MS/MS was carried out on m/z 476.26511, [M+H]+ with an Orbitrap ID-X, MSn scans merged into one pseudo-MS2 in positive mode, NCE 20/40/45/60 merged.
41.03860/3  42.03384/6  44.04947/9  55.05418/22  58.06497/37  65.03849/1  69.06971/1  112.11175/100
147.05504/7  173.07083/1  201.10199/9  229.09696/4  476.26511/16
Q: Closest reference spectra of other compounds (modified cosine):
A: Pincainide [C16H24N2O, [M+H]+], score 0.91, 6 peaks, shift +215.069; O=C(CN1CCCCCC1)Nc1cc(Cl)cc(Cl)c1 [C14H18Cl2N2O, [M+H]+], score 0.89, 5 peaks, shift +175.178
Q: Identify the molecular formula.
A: C27H33N5O3
Q: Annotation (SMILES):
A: O=C(CN1CCCCCC1)Nc1cccc(NC(=O)C2CCN(c3nc4ccccc4o3)CC2)c1
